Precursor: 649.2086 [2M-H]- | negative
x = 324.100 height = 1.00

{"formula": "C16H20ClNO4", "instrument": "Bruker timsTOF Pro 2", "collision_energy": "20 eV", "ccs": "246.6"}
